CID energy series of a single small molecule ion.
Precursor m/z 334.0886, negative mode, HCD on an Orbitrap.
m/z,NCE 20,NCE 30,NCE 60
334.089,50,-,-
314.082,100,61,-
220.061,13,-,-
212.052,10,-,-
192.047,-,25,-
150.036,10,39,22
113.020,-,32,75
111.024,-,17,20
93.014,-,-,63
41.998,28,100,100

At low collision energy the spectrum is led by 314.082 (C17H13FNO4-); at high energy, 41.998 (CNO-) takes over.
- Ion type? [M-H]-
- What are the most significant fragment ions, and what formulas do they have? 314.082 C17H13FNO4-; 220.061 C11H10NO4-; 192.047 C10H7FNO2-; 150.036 C8H5FNO-; 113.020 C6H3F2-; 41.998 CNO-
- Which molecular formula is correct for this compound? C17H15F2NO4
- SMILES: CC(O)(CNC(=O)c1ccc(F)cc1F)c1ccc2c(c1)OCO2
